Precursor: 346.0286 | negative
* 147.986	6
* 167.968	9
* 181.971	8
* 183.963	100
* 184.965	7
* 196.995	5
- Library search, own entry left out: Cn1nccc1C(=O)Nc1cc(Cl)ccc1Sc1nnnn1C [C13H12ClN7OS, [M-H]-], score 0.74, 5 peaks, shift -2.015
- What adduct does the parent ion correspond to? [M-H]-
- Formula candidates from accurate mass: C13H10ClN7OS (+0.8 ppm), C16H3F2N7O (-2.4 ppm), C15H11Cl2N5O (+5.2 ppm), C13H15ClFN3OS2 (+8.5 ppm); 115 CHNOPSFCl formulas within 10 ppm
- Predicted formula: C13H10ClN7OS
- What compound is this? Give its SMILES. c1(C(=O)Nc2cc(Cl)ccc2Sc2nnnn2C)cnccn1
- Library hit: N-{5-chloro-2-[(1-methyl-1H-1,2,3,4-tetrazol-5-yl)sulfanyl]phenyl}pyrazine-2-carboxamide
- Instrument: Bruker timsTOF Pro 2
- Energy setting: 40 eV
- Collision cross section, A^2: 183.8
